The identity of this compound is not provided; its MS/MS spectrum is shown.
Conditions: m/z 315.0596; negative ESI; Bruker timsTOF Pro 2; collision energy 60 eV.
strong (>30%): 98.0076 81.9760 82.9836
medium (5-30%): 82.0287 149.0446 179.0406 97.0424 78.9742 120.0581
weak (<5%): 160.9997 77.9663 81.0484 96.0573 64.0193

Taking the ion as [M-H]-, the neutral mass is 315.0596 + 1.0073 = 316.0669 Da.
For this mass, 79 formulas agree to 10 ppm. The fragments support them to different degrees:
C11H16N4O3S2 +1.6 ppm, 100%
C9H18FN2O5PS +3.4 ppm, 100%
C7H15F2N6O2PS -4.5 ppm, 100%
Tied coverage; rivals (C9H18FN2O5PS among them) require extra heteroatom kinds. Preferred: C11H16N4O3S2, +1.6 ppm, RDBE 6.
Sub-formulas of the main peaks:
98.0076 C4H4NS-, loss of C7H11N3O3S
82.9836 C3HNS-, loss of C8H14N3O3S
82.0287 C4H4NO-, loss of C7H11N3O2S2
81.9760 C3NS-, loss of C8H15N3O3S
78.9742 HNO2S-, loss of C11H14N3OS
77.9663 NO2S-, loss of C11H15N3OS
Bond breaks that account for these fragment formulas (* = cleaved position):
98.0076 *c1ncc(C)s1
82.9836 *c1cnc(*)s1
82.0287 *c1noc(C)c1*
81.9760 *c1cnc(*)s1
Match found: C11H16N4O3S2 / Cc1cnc(C(C)(C)NS(=O)(=O)c2c(N)noc2C)s1
